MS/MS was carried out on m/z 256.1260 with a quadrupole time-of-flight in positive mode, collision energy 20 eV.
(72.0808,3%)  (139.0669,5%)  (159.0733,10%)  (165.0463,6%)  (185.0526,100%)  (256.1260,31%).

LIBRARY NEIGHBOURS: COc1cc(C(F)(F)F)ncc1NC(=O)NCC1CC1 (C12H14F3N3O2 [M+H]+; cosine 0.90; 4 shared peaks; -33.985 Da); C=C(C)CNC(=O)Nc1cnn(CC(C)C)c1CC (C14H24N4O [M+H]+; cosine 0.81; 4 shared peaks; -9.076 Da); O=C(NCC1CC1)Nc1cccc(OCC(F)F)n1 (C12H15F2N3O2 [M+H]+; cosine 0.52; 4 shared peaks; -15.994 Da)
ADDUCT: [M+H]+
NEUTRAL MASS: 255.1183
CANDIDATE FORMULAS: C14H19ClFN (-1.1 ppm), C12H15F2N3O (+1.6 ppm), C12H18FN3S (-7.1 ppm), C7H18FN5O2S (+8.6 ppm); 12 CHNOPSFCl formulas within 10 ppm
FORMULA: C12H15F2N3O
FRAGMENTS: 185.0526 C8H7F2N2O+, 165.0463 C8H6FN2O+, 159.0733 C7H9F2N2+, 139.0669 C7H8FN2+
SMILES: Cc1cc(NC(=O)NC2CC2C)cnc1C(F)F
NAME: 1-[6-(difluoromethyl)-5-methylpyridin-3-yl]-3-[(1R,2R)-2-methylcyclopropyl]urea
